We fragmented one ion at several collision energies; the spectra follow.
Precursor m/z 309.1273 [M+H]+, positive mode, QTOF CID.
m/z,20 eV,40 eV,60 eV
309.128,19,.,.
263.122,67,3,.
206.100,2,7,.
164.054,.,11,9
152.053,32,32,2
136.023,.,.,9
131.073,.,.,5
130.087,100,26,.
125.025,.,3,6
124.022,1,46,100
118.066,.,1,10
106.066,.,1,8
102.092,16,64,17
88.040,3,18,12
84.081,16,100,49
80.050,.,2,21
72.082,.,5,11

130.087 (C6H12NO2+) rules the low-energy spectrum, and 124.022 (C6H6NS+) rules the high-energy one.
- Major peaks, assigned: 263.122 C14H19N2OS+, 164.054 C9H10NS+, 152.053 C8H10NS+, 130.087 C6H12NO2+, 124.022 C6H6NS+, 118.066 C8H8N+, 102.092 C5H12NO+, 88.040 C3H6NO2+
- Formula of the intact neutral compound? C15H20N2O3S
- Give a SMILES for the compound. CCCC(NCC(=O)N1CCSc2ccccc21)C(=O)O
- Annotated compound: 2-{[2-(3,4-dihydro-2H-1,4-benzothiazin-4-yl)-2-oxoethyl]amino}pentanoic acid
